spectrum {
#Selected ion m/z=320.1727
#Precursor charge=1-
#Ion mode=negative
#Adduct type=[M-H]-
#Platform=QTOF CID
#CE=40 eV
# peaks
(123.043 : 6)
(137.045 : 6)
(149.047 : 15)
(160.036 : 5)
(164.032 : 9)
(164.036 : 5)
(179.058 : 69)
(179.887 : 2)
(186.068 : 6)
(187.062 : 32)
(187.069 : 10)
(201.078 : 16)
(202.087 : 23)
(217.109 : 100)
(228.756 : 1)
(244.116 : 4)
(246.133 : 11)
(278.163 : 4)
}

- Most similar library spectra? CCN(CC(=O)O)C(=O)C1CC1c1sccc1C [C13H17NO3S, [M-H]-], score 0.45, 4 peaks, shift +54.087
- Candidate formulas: C15H23N5O3 (-0.4 ppm), C10H23F4N5O2 (+3.7 ppm), C14H28ClN3O3 (-6.0 ppm), C15H28FNO3S (+8.0 ppm), C13H20FN9 (-8.1 ppm); 16 CHNOPSFCl formulas within 10 ppm
- Formula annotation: C15H23N5O3
- Annotated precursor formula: C15H22N5O3-
- What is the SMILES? COc1ncnc(N(C)C)c1NC(=O)C1CCCN(C(C)=O)C1
